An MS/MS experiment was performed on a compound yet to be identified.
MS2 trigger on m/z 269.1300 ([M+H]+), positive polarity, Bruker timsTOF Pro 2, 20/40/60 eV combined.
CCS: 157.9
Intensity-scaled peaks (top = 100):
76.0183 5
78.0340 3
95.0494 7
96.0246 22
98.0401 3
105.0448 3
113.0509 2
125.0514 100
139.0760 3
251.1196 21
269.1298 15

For [M+H]+ the neutral molecule weighs 269.1300 - 1.0073 = 268.1227.
Formula: C13H17FN2O3, +1.5 ppm, RDBE 6 (one of 20 candidates at 10 ppm).
Can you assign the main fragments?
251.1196 C13H16FN2O2+, loss of water (H2O)
125.0514 C6H6FN2+, loss of C7H12O3
105.0448 C6H5N2+, loss of C7H13FO3
96.0246 C5H3FN+, loss of C8H15NO3
95.0494 C6H7O+, loss of C7H11FN2O2
76.0183 C5H2N+, loss of C8H16FNO3
Which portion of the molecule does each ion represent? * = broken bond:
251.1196 *C(=O)C(CNc1ncccc1F)C1CCOCC1
125.0514 *CNc1ncccc1F
105.0448 *CNc1ncccc1*
96.0246 *c1ncccc1F
Assigned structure O=C(O)C(CNc1ncccc1F)C1CCOCC1; molecular formula C13H17FN2O3.
